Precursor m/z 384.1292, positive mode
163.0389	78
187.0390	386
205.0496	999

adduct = [M+NH4]+
neutral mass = 366.0951
candidate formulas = C17H18O9 (+0.8 ppm), C11H16F6N4OS (+1.3 ppm), C18H19FO5S (+4.5 ppm), C11H14N10O3S (-4.7 ppm); 69 CHNOPSFCl formulas within 5 ppm
formula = C17H18O9
fragments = 205.0496 C11H9O4+; 187.0390 C11H7O3+; 163.0389 C9H7O3+
groups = carboxylic acid, alcohol, glycoside, benzene ring, furan
smiles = O=C(O)C=Cc1ccc2occc2c1OC1OC(CO)C(O)C(O)C1O
instrument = Orbitrap ID-X
collision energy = 20% (normalized)
